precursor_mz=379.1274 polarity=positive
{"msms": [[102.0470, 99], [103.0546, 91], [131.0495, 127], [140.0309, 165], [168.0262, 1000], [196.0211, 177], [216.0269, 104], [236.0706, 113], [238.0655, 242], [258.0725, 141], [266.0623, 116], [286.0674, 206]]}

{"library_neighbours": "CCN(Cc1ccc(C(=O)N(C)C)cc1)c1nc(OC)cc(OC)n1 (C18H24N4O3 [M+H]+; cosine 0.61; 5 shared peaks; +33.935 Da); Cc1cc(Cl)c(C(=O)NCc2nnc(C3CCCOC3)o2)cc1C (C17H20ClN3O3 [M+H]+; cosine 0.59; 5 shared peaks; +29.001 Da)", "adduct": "[M+H]+", "formula": "C19H17F3N2O3", "fragments": "286.0674 C16H10F2NO2+, 258.0725 C15H10F2NO+, 236.0706 C15H10NO2+, 140.0309 C7H4F2N+, 131.0495 C9H7O+", "smiles": "CN(C)Cc1c(C(=O)Nc2ccc(O)c(C(F)(F)F)c2)oc2ccccc12", "instrument": "Bruker timsTOF Pro 2", "collision_energy": "60 eV", "ccs": "190.5"}
